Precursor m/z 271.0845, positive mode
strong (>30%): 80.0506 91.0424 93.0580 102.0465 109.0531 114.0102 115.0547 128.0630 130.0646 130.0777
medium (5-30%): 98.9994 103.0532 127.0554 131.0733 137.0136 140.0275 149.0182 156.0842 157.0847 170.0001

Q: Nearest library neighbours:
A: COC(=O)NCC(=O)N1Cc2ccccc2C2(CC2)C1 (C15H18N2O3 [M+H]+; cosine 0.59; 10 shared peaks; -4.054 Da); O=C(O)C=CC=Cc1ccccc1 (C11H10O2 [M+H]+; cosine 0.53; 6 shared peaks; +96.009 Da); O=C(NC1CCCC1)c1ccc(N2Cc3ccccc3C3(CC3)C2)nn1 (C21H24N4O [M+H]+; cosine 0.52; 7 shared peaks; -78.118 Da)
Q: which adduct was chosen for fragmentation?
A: [M+H]+
Q: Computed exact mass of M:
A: 270.0771
Q: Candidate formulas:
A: C12H15ClN2O3 (+0.4 ppm), C11H15N2O4P (+1.0 ppm), C10H19FO3S2 (+4.7 ppm); 30 CHNOPSFCl formulas within 10 ppm
Q: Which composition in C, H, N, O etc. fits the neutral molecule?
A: C12H15ClN2O3
Q: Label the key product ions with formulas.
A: 140.0275 C7H7ClN+; 130.0777 C10H10+; 128.0630 C10H8+; 114.0102 C5H5ClN+; 91.0424 C6H5N+
Q: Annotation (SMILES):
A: NC(=O)Nc1cc(Cl)ccc1OCC1CCOC1
Q: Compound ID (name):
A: {5-chloro-2-[(oxolan-3-yl)methoxy]phenyl}urea
Q: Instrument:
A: Bruker timsTOF Pro 2
Q: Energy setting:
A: 60 eV
Q: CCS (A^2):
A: 156.5
